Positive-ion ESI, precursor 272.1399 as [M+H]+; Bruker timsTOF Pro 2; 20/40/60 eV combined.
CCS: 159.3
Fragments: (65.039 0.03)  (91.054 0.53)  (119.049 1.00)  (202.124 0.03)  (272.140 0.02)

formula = C15H17N3O2
groups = amide; benzene ring; piperidine
smiles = Cc1ccc(C(=O)N2CCCCC2c2ncon2)cc1
